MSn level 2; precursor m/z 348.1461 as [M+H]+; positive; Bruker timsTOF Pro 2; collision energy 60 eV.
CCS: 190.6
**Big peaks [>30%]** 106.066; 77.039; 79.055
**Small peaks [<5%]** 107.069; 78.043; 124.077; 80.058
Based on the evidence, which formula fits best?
C19H17N5O2
Best-matching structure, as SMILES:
Cc1ccc(-c2nc(-c3cccc(-n4c(C)c[nH]c4=O)c3)no2)nc1C
